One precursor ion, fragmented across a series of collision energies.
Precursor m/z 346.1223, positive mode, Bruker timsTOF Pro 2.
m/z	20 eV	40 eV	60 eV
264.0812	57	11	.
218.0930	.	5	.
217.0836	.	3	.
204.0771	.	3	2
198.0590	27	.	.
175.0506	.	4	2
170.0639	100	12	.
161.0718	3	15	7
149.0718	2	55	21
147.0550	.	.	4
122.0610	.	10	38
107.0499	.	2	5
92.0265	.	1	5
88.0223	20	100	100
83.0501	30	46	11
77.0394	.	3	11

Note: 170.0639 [C8H12NOS+] is the top peak at low CE, replaced by 88.0223 [C3H6NS+] once the energy is high.
{"adduct": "[M+H]+", "fragments": "264.0812 C12H14N3O2S+, 170.0639 C8H12NOS+, 161.0718 C9H9N2O+, 149.0718 C8H9N2O+, 122.0610 C7H8NO+, 88.0223 C3H6NS+, 83.0501 C5H7O+, 77.0394 C6H5+", "formula": "C17H19N3O3S", "smiles": "COc1ccc(-c2noc(C3CSCN3C(=O)C3CCC3)n2)cc1"}
